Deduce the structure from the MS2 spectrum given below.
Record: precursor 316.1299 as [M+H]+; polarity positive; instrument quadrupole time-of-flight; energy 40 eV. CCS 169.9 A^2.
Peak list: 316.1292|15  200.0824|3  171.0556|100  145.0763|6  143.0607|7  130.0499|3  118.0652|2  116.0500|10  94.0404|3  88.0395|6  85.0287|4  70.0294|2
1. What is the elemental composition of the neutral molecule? C16H17N3O4
2. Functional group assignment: carboxylic acid, amide, benzene ring, morpholine, imidazole
3. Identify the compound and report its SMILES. O=C(O)CC1CN(C(=O)c2cncn2-c2ccccc2)CCO1
